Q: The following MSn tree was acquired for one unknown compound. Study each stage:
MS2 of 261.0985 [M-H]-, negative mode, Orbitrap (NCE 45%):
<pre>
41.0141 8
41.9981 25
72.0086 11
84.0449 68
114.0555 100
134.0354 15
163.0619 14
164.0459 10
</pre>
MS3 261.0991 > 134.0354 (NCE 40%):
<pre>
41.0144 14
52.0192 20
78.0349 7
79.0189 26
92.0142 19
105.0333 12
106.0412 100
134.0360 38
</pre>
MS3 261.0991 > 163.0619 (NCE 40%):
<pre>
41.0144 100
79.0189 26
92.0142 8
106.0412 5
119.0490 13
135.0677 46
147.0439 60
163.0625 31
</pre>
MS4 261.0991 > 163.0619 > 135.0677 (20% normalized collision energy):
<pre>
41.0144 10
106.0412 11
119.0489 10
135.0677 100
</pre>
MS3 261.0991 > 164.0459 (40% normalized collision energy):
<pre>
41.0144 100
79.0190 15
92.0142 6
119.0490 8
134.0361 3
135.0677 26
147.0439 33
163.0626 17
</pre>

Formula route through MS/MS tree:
C12H13N4O3- -(C6H9NO2)-> C6H4N3O-
C12H13N4O3- -(C5H6O2)-> C7H7N4O- -(CO)-> C6H7N4-
C12H13N4O3- -(C5H7NO)-> C7H6N3O2-
FORMULA	C12H14N4O3
SMILES	o1cccc1-c1n[nH]c(CNC(=O)C2CCCO2)n1
